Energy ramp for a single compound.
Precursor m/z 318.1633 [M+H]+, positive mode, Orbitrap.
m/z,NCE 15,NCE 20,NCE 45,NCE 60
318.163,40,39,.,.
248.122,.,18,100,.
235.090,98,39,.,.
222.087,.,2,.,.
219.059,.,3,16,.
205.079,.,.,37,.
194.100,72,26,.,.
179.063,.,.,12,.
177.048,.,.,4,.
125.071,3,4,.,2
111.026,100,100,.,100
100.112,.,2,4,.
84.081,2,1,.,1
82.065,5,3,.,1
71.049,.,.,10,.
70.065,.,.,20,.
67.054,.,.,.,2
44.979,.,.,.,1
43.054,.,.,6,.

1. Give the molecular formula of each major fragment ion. 248.122 C13H18N3S+; 194.100 C11H16NS+; 111.026 C6H7S+; 70.065 C4H8N+
2. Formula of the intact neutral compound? C17H23N3OS
3. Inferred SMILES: CCc1cnc(OC2CCN(Cc3sccc3C)CC2)nc1
